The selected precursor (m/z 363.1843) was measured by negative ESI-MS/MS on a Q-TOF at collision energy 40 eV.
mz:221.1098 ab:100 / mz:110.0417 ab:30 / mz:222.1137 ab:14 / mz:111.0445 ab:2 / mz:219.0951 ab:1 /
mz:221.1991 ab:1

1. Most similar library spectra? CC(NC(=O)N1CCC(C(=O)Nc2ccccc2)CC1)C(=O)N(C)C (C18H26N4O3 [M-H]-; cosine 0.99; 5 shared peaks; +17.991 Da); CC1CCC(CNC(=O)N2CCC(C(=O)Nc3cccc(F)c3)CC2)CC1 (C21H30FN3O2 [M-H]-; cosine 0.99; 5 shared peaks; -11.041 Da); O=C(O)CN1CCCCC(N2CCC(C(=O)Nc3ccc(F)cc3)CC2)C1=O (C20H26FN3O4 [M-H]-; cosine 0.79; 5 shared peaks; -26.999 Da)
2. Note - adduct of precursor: [M-H]-
3. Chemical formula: C18H25FN4O3
4. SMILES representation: CCN(C)C(=O)CNC(=O)N1CCC(C(=O)Nc2ccc(F)cc2)CC1
